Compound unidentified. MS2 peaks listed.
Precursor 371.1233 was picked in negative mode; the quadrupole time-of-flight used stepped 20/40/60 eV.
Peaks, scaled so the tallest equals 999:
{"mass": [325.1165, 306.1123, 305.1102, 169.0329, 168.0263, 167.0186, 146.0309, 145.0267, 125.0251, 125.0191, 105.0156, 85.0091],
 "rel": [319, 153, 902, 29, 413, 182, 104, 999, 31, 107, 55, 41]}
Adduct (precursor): [M+HCOO]-
Empirical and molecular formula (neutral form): C16H17F3N2O2
Substructure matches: amide; lactam; benzene ring; aryl fluoride
Resolved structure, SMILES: O=C(Cc1cc(F)c(F)cc1F)NC1CCC(=O)NC1C1CC1
Which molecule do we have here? N-[(2S,3R)-2-cyclopropyl-6-oxopiperidin-3-yl]-2-(2,4,5-trifluorophenyl)acetamide
